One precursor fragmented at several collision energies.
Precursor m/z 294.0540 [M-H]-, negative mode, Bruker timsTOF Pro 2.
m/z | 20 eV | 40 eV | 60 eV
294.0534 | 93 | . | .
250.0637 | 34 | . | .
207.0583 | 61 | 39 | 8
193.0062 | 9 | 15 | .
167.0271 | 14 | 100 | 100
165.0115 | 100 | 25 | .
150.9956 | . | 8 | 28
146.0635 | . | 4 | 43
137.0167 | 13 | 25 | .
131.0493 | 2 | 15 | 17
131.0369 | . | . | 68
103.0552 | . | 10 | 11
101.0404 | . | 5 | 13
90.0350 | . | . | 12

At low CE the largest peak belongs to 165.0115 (C9H6ClO-); by high CE, 167.0271 (C9H8ClO-) is largest.
1. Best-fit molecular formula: C14H14ClNO4
2. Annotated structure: Cc1c(C(=O)NC(C)(C)C(=O)O)oc2c(Cl)cccc12
